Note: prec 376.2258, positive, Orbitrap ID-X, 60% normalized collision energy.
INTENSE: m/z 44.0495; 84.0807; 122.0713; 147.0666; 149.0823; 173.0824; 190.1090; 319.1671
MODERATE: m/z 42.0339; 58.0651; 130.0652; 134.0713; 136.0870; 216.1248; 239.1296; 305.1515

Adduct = [M+H]+
Neutral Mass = 375.2171
Formula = C21H25N7
Fragments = 319.1671 C18H19N6+; 305.1515 C17H17N6+; 239.1296 C14H15N4+; 190.1090 C9H12N5+; 173.0824 C9H9N4+; 84.0807 C5H10N+; 58.0651 C3H8N+; 44.0495 C2H6N+
Class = Diazinanes / Piperazines
Groups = tertiary amine; benzene ring; piperazine; pyrazole; pyrimidine
Smiles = Cc1cc(Nc2cc(N3CCN(C)CC3)nc(C=Cc3ccccc3)n2)n[nH]1
